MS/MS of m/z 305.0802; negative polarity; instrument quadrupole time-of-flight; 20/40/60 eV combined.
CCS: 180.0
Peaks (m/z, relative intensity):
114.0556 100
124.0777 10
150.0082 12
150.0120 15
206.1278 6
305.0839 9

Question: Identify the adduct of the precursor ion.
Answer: [M-H]-
Question: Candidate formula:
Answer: C14H15ClN4O2
Question: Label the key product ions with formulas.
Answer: 114.0556 C5H8NO2-
Question: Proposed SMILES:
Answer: c1cc(Cl)ccc1-n1cc(CN2CCCC2C(=O)O)nn1
